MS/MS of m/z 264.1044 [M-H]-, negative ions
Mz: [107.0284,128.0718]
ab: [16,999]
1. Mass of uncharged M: 265.1114
2. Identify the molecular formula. C14H16FNO3
3. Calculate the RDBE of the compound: 7
4. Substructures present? carboxylic acid; amide; benzene ring; aryl fluoride
5. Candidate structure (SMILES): O=C(Cc1ccc(F)cc1)NC1(C(=O)O)CCCC1
6. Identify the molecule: 1-[2-(4-fluorophenyl)acetamido]cyclopentane-1-carboxylic acid
7. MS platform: Bruker timsTOF Pro 2
8. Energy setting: 60 eV
9. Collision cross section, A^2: 165.7
